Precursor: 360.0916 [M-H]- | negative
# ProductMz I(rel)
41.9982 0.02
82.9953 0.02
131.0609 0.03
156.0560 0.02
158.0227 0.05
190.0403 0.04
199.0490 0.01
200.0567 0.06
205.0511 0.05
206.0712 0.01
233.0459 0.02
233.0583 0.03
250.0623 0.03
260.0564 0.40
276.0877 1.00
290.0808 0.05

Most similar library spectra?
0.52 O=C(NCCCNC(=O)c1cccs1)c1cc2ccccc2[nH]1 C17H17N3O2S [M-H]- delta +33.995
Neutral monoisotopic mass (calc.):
361.0997
Possible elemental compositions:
C10H18ClF6N3O2 (-0.8 ppm), C12H25Cl2N3O3S (-1.4 ppm), C19H15N5OS (-2.4 ppm), C11H17ClFN9S (-3.2 ppm); 47 CHNOPSFCl formulas within 5 ppm
MolecularFormula:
C19H15N5OS
Are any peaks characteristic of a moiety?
41.9982 = cyanate
SMILES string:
Cc1nn(-c2ccccc2)c2nc3c(cc12)C(=O)NC(c1cccs1)N3
MS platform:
Orbitrap ID-X, MSn scans merged into one pseudo-MS2
Which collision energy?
merged NCE 20/30/40/60
